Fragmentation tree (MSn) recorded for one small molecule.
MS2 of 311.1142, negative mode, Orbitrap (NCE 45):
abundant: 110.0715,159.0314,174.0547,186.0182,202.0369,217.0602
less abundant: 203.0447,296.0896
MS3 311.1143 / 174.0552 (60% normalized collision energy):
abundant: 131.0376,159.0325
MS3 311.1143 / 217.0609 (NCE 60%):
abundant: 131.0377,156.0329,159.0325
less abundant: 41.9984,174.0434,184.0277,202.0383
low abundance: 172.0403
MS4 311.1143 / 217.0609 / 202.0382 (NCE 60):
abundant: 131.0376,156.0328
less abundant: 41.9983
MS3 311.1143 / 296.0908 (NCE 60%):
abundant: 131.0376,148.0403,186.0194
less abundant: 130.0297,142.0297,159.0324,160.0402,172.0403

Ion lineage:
C16H15N4O3-, minus C6H7N3O gives C10H8NO2-
C16H15N4O3-, minus C5H6N2 gives C11H9N2O3-, minus CH3 gives C10H6N2O3-
C16H15N4O3-, minus CH3 gives C15H12N4O3-
Question: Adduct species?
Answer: [M-H]-
Question: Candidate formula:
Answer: C16H16N4O3
Question: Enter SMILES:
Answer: COc1ccc2c(=O)c(C(=O)NCCc3cnc[nH]3)c[nH]c2c1
